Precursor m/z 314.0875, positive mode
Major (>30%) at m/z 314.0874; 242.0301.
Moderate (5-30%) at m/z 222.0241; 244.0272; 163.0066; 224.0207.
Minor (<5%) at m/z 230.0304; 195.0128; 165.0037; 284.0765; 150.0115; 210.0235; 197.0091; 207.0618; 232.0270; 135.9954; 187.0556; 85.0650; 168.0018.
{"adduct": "[M+H]+", "neutral_mass": "313.0793", "formula": "C14H14ClF2N3O", "groups": "alcohol, benzene ring, pyrimidine, aryl chloride", "name": "{1-[6-chloro-2-(difluoromethyl)quinazolin-4-yl]-3-methylazetidin-3-yl}methanol", "smiles": "CC1(CO)CN(c2nc(C(F)F)nc3ccc(Cl)cc23)C1", "instrument": "Bruker timsTOF Pro 2", "collision_energy": "stepped 20/40/60 eV", "ccs": "169.0"}
